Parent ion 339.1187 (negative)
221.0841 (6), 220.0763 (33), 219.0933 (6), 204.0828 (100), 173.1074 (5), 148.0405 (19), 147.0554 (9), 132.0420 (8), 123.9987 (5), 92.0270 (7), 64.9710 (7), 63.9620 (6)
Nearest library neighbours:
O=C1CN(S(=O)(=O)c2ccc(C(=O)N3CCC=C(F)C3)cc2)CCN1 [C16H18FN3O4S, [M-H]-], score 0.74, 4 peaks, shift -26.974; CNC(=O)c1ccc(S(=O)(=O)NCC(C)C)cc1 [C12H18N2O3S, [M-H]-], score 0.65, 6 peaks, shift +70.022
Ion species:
[M-H]-
Assigned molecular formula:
C16H21FN2O3S
Which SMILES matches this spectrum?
CC(C)CNS(=O)(=O)c1ccc(C(=O)N2CCC=C(F)C2)cc1
MS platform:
Bruker timsTOF Pro 2
Energy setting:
60 eV
Collision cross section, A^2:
185.2
